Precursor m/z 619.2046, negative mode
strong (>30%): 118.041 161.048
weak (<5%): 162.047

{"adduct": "[2M-H]-", "neutral_mass": "310.1066", "formula": "C16H14N4O3", "smiles": "O=C(NCC(C(=O)O)c1ccccc1)c1ccc2[nH]nnc2c1", "instrument": "Bruker timsTOF Pro 2", "collision_energy": "60 eV", "ccs": "238.7"}
